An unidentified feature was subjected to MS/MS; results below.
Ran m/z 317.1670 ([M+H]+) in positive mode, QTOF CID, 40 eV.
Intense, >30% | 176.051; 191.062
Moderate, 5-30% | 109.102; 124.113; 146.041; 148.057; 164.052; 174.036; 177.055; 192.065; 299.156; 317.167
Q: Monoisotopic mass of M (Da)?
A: 316.1587
Q: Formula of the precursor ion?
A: C18H22FN2O2+
Q: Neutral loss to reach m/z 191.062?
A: C8H14O
Q: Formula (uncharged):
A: C18H21FN2O2
Q: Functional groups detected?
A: amide; alcohol; benzene ring; pyridine; aryl fluoride
Q: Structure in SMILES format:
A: CCC1(O)CCC(NC(=O)c2cnc3c(F)cccc3c2)CC1
